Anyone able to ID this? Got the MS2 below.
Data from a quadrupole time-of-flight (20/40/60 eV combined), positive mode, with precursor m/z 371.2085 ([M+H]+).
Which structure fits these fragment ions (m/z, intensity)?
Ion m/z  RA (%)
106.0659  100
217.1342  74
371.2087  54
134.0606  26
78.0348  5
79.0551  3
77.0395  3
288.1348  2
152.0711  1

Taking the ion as [M+H]+, the neutral mass is 371.2085 - 1.0073 = 370.2012 Da.
57 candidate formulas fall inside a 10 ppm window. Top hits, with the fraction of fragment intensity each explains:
C13H26N10OS +0.1 ppm, 100%
C20H26N4O3 +2.0 ppm, 100%
C18H31N2O4P -2.5 ppm, 100%
C15H27ClN8O +4.3 ppm, 100%
Spectrum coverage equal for C20H26N4O3 and C13H26N10OS. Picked C20H26N4O3, +2.0 ppm, RDBE 10.
Candidate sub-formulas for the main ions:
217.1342 C13H17N2O+, loss of C7H10N2O2
134.0606 C8H8NO+, loss of C12H19N3O2
106.0659 C7H8N+, loss of C13H19N3O3
78.0348 C5H4N+, loss of C15H23N3O3
Here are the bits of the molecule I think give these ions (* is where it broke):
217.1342 *C1CCCCN1C(=O)c1ncccc1CC
134.0606 *C(=O)c1ncccc1CC
106.0659 *c1ncccc1CC
78.0348 *c1cccnc1*
Everything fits 3-ethyl-2-{2-[5-(oxan-4-yl)-1,3,4-oxadiazol-2-yl]piperidine-1-carbonyl}pyridine, C20H26N4O3, SMILES CCc1cccnc1C(=O)N1CCCCC1c1nnc(C2CCOCC2)o1.
